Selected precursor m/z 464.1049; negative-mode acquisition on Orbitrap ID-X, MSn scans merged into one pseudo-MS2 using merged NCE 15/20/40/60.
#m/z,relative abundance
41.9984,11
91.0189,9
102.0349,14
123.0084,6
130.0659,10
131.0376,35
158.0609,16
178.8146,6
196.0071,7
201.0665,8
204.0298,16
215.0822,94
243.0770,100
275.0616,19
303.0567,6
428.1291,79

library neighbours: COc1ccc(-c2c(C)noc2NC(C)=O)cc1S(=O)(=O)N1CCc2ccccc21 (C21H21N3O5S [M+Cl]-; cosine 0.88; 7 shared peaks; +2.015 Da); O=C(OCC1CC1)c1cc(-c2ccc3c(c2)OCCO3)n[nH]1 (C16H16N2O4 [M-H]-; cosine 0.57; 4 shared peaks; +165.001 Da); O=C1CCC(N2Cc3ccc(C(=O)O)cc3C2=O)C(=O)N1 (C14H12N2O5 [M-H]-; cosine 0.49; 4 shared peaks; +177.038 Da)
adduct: [M+Cl]-
formula: C21H23N3O5S
neutral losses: ClH (hydrogen chloride) to 428.1291
groups: amide; methoxy; aniline nitrogen; sulfonamide; benzene ring
smiles: COc1ccc(-c2c(C)noc2NC(C)=O)cc1S(=O)(=O)N(C)c1ccc(C)cc1
name: N-(4-{4-METHOXY-3-[METHYL(4-METHYLPHENYL)SULFAMOYL]PHENYL}-3-METHYL-1,2-OXAZOL-5-YL)ACETAMIDE
